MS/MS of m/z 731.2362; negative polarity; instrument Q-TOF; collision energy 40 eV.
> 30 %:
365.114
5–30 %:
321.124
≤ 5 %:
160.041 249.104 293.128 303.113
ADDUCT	[2M-H]-
FORMULA	C20H18N2O5
PRECURSOR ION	C40H35N4O10-
SMILES	CC1Oc2c(cccc2C(=O)N2CCc3cccc(C(=O)O)c3C2)NC1=O
